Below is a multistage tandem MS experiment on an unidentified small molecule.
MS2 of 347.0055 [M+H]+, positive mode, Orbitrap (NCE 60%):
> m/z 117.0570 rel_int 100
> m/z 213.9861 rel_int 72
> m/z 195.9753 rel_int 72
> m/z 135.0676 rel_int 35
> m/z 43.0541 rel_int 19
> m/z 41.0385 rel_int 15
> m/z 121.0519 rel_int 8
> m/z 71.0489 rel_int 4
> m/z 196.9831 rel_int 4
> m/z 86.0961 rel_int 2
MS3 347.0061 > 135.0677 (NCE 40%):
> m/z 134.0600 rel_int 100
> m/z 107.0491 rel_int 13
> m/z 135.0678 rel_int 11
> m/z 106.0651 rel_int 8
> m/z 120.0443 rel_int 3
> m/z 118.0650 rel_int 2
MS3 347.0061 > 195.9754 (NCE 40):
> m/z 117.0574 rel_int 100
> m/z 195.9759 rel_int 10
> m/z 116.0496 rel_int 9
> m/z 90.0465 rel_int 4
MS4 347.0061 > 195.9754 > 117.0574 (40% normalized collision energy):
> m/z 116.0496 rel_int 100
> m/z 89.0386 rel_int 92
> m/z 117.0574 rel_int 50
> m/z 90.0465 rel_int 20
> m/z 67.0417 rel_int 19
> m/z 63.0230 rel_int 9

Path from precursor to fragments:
C12H16BrN2O3S+ -(C4H9NO3S)-> C8H7BrN+
1. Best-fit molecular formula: C12H15BrN2O3S
2. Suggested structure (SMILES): CC(C)C(=O)N1CCc2cc(Br)c(S(N)(=O)=O)cc21
